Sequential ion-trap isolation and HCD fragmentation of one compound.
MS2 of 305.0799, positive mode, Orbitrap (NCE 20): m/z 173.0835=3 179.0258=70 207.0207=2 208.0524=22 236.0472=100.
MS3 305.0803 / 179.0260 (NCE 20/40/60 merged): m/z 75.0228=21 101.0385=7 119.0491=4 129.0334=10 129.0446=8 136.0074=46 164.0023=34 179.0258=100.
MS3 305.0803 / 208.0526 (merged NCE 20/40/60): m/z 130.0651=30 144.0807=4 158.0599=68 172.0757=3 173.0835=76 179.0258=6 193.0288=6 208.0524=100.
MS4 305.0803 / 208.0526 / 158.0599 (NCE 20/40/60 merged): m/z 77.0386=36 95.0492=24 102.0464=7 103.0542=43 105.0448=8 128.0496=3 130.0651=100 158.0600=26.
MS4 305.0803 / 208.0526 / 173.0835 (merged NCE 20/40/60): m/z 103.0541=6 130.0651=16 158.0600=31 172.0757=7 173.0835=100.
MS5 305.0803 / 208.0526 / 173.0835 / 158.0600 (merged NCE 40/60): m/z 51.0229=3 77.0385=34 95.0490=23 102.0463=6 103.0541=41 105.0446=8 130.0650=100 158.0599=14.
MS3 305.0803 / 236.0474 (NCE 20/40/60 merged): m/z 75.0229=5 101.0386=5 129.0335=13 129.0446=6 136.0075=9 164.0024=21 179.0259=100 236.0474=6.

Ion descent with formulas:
C14H14ClN4O2+, minus C4H6N4O gives C10H8ClO+
C14H14ClN4O2+, minus C3H3N3O gives C11H11ClNO+, minus CH3Cl gives C10H8NO+
C14H14ClN4O2+, minus C3H3N3O gives C11H11ClNO+, minus Cl gives C11H11NO+, minus CH3 gives C10H8NO+
C14H14ClN4O2+, minus C2H3N3 gives C12H11ClNO2+
ADDUCT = [M+H]+
FORMULA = C14H13ClN4O2
SMILES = n1(NCc2ccc(-c3ccc(OC)c(Cl)c3)o2)cnnc1
